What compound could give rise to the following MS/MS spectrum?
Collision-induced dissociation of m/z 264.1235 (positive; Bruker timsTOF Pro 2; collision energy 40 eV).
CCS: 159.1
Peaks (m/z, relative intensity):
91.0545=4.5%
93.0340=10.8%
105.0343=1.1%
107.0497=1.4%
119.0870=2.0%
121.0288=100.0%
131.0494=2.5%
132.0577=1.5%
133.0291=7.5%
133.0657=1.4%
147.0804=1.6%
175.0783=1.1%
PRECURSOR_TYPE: [M+H]+
Mass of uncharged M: 263.1158
Any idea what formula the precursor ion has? C14H18NO4+
Which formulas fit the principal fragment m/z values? 133.0291 C8H5O2+; 121.0288 C7H5O2+; 93.0340 C6H5O+; 91.0545 C7H7+
From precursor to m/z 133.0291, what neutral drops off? C6H13NO2
Formula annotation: C14H17NO4
Key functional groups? carboxylic acid; amide; benzene ring
Deduced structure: O=C(O)CCNC(=O)c1ccccc1OCC1CC1
